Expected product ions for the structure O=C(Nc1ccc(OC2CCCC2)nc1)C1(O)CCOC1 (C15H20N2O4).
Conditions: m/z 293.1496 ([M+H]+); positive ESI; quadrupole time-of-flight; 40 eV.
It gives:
peak,mz,Abund
1,111.0557,4
2,119.0245,12
3,137.0352,100
4,179.0822,5
5,225.0880,11
CCS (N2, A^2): 175.6
